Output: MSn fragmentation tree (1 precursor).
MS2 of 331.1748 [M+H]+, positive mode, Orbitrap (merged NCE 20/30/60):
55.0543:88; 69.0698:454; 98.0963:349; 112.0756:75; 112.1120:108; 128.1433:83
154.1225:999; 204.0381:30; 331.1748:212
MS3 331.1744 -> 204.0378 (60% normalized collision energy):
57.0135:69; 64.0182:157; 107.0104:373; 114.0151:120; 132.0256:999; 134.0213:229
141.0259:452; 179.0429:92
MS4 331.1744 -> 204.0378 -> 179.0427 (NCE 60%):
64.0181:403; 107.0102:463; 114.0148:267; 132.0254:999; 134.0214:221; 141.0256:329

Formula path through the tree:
C15H22F3N4O+ -(C8H17N)-> C7H5F3N3O+
formula	C15H21F3N4O
smiles	CC1CCN(C(=O)NCc2nccc(C(F)(F)F)n2)CC1(C)C
